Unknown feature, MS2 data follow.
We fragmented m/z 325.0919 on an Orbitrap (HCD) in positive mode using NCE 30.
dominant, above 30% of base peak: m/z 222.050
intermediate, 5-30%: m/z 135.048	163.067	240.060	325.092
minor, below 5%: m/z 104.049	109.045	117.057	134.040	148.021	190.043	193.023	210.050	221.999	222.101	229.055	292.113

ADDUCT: [M+H]+
FORMULA: C17H13FN4S
SMILES: Fc1ccc(Cc2nc3n(n2)N=C(c2ccccc2)CS3)cc1
